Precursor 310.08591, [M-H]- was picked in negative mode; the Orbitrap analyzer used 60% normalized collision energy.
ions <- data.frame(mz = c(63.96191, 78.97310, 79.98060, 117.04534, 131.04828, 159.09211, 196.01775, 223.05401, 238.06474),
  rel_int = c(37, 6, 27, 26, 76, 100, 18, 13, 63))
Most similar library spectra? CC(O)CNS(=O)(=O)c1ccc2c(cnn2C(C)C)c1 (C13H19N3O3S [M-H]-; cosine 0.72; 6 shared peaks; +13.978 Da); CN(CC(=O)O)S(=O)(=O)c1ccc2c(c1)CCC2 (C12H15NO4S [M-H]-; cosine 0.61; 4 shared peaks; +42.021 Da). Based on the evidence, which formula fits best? C13H17N3O4S. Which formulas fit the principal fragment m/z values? 238.06474 C10H12N3O2S-, 159.09211 C10H11N2-, 117.04534 C7H5N2-, 79.98060 H2NO2S-, 63.96191 O2S-. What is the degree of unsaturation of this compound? 7. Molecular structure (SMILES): CC(NS(=O)(=O)c1ccc2c(cnn2C(C)C)c1)C(=O)O.
